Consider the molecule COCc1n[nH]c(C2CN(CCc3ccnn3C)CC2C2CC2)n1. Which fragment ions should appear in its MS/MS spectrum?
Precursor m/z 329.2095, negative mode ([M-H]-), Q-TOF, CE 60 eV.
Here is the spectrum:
# mass/charge|rel_int|ion
106.0412|24|C5H4N3-
108.0583|5|C5H6N3-
120.0456|2|
132.0546|2|
138.0676|100|C6H8N3O-
161.0951|2|
164.1175|4|C9H14N3-
178.0967|11|C9H12N3O-
192.1117|14|
221.1450|3|
